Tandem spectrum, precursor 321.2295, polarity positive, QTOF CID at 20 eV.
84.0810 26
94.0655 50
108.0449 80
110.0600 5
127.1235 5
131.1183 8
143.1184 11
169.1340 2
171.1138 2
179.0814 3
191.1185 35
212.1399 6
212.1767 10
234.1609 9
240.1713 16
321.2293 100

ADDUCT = [M+H]+
FORMULA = C17H28N4O2
FRAGMENTS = 240.1713 C12H22N3O2+, 234.1609 C13H20N3O+, 212.1767 C11H22N3O+, 191.1185 C11H15N2O+, 143.1184 C7H15N2O+, 108.0449 C6H6NO+, 94.0655 C6H8N+, 84.0810 C5H10N+
SMILES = CC(C)NC(=O)CN(C)C1CCN(C(=O)c2cccn2C)CC1
